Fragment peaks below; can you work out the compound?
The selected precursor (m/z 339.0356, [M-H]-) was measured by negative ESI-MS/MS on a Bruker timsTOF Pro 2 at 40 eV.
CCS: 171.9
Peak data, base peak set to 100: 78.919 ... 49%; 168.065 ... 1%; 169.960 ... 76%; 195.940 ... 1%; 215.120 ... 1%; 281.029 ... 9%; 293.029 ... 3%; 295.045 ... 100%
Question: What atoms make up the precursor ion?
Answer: C14H16BrN2O3-
Question: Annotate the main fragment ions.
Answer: 295.045 C13H16BrN2O-, 169.960 C6H5BrN-, 78.919 Br-
Question: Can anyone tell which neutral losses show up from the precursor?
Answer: CO2 (carbon dioxide) to 295.045
Question: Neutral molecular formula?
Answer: C14H17BrN2O3
Question: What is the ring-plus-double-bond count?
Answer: 7
Question: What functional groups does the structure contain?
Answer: carboxylic acid; amide; tertiary amine; benzene ring; piperidine; aryl bromide
Question: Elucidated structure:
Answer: O=C(O)CN1CCC(C(=O)Nc2ccc(Br)cc2)CC1
